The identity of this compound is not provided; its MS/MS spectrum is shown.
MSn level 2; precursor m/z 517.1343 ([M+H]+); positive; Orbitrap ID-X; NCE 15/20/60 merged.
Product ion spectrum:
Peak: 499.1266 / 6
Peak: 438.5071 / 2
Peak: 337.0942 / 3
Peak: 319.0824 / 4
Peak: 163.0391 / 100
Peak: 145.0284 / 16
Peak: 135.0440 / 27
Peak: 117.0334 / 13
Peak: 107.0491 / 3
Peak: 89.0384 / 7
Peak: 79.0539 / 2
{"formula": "C25H24O12", "smiles": "O=C(C=Cc1ccc(O)c(O)c1)OC1CC(O)(C(=O)O)CC(O)C1OC(=O)C=Cc1ccc(O)c(O)c1"}
